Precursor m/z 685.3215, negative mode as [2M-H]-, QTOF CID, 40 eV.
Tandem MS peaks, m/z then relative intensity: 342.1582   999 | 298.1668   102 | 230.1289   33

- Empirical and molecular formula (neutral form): C17H21N5O3
- Which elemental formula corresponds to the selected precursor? C34H41N10O6-
- Give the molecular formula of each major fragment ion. 342.1582 C17H20N5O3-, 298.1668 C16H20N5O-, 230.1289 C13H16N3O-
- Structure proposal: Cn1nc(C(=O)N2CCC(n3cc(C(=O)O)cn3)CC2)cc1C1CC1
